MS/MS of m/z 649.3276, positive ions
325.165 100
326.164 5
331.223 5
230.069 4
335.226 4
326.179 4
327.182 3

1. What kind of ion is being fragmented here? [2M+H]+
2. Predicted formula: C18H20N4O2
3. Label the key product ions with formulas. 325.165 C18H21N4O2+
4. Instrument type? Bruker timsTOF Pro 2
5. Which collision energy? 40 eV
